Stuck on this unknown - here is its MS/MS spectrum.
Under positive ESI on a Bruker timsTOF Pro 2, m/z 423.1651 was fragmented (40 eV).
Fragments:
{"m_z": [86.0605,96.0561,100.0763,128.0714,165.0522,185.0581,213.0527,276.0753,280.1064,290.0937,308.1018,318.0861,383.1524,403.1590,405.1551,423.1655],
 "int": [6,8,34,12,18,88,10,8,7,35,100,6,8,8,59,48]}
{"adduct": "[M+H]+", "neutral_mass": "422.1566", "diagnostic_ions": "100.0763 = methylene-morpholinium", "formula": "C20H21F3N4O3", "name": "N-{1-[2-(morpholin-4-yl)-2-oxoethyl]-1H-pyrazol-3-yl}-1-[3-(trifluoromethyl)phenyl]cyclopropane-1-carboxamide", "smiles": "O=C(Cn1ccc(NC(=O)C2(c3cccc(C(F)(F)F)c3)CC2)n1)N1CCOCC1"}
